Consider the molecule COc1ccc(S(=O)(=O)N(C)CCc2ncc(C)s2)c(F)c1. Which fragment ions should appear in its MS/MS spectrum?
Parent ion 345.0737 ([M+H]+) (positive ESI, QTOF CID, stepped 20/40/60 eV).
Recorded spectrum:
picco 95.030: 21 C6H4F+
picco 110.017: 21 C6H3FO+
picco 113.035: 17
picco 125.040: 20 C7H6FO+
picco 141.035: 86
picco 189.002: 89 C7H6FO3S+
picco 232.044: 21 C9H11FNO3S+
picco 345.074: 100 C14H18FN2O3S2+
